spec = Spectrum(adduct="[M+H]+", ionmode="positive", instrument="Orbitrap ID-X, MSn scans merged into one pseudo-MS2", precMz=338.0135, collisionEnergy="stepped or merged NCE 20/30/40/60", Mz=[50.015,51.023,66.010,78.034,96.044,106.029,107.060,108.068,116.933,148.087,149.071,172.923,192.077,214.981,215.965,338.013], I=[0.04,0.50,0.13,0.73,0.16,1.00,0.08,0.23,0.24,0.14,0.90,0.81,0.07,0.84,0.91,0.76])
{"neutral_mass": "337.0062", "formula": "C13H12BrN3O3", "fragments": "215.965 C7H7BrNO2+, 149.071 C8H9N2O+, 106.029 C6H4NO+", "smiles": "O=C(NCCNC(=O)c1ccc(Br)o1)c1cccnc1", "name": "N-(2-{[(5-bromofuran-2-yl)carbonyl]amino}ethyl)pyridine-3-carboxamide"}
